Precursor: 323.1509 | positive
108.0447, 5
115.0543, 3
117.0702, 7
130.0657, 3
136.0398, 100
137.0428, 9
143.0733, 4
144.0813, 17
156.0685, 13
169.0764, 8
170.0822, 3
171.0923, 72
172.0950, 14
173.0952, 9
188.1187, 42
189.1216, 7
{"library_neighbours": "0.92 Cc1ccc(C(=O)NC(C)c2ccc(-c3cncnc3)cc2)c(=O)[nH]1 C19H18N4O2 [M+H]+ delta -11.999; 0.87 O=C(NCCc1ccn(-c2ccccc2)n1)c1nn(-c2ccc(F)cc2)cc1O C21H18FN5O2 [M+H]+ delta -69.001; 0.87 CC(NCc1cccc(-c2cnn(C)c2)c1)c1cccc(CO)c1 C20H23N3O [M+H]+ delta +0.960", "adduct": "[M+H]+", "neutral_mass": "322.1430", "formula": "C18H18N4O2", "smiles": "Cc1ccc(C(=O)NC(C)c2cccc(-n3ccnc3)c2)c(=O)[nH]1", "name": "N-{1-[3-(1H-imidazol-1-yl)phenyl]ethyl}-6-methyl-2-oxo-1,2-dihydropyridine-3-carboxamide", "instrument": "Bruker timsTOF Pro 2", "collision_energy": "40 eV", "ccs": "184.2"}
